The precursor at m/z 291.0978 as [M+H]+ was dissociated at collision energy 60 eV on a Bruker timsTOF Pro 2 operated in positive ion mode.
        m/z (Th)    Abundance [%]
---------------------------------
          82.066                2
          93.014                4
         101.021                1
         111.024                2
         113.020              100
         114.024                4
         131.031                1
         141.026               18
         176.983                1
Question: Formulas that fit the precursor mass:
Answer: C12H16F2N2O2S (+1.6 ppm), C11H18ClF3O3 (+3.0 ppm), C7H17ClF2N6S (+4.6 ppm), C9H18Cl2F2N4 (+9.9 ppm); 43 CHNOPSFCl formulas within 10 ppm
Question: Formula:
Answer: C12H16F2N2O2S
Question: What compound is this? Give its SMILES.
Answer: CNC1CCCN(S(=O)(=O)c2ccc(F)c(F)c2)C1
